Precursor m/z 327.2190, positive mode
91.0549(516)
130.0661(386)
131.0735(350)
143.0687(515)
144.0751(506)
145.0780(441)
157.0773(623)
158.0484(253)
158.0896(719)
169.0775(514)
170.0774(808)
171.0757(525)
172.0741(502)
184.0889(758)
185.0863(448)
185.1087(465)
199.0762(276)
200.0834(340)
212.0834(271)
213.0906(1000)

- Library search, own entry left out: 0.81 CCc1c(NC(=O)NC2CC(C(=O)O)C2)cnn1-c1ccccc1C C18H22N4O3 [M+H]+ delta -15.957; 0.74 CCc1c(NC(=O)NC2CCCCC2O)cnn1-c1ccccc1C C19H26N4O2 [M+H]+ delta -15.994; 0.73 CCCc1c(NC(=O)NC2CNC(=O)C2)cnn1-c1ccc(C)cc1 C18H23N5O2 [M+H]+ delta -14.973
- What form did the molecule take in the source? [M+H]+
- Mass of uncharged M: 326.2107
- Candidate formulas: C19H26N4O (+3.3 ppm), C15H32ClFN2O2 (-5.9 ppm), C14H26F4N4 (+7.2 ppm); 19 CHNOPSFCl formulas within 10 ppm
- Formula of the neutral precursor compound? C19H26N4O
- SMILES: CCc1c(NC(=O)N2CCCCCC2)cnn1-c1cccc(C)c1
- Which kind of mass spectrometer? Bruker timsTOF Pro 2
- Collision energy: 60 eV
- Collision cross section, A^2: 187.4
